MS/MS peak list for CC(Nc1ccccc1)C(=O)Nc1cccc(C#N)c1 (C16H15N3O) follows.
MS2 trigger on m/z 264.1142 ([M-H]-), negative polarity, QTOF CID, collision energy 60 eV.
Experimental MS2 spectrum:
STRONG	117.046
MEDIUM	90.035 / 92.051 / 156.033
WEAK	171.055
CCS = 166.3
